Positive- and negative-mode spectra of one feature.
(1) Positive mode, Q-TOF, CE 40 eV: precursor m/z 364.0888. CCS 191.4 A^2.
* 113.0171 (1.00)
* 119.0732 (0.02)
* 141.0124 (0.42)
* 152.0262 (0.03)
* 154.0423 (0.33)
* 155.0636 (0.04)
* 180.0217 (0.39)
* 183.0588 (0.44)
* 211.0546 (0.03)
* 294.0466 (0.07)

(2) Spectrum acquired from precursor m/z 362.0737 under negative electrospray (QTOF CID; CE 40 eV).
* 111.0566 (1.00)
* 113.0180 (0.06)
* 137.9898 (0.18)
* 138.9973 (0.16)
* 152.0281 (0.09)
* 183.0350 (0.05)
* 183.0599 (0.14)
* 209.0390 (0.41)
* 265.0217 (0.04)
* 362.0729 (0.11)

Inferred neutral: 363.0815 from 364.0888 as [M+H]+; 363.0810 from 362.0737 as [M-H]-
- Predicted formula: C17H18ClN3O2S
- For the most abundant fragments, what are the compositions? from the [M-H]- precursor, 209.0390 C9H9N2O2S-; 183.0599 C8H11N2OS-; 152.0281 C6H6N3S-; 138.9973 C5H3N2OS-; 113.0180 C4H5N2S-
- Output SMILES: CC(C)C(=O)Nc1nc(CC(=O)N2CCc3c(Cl)cccc32)cs1
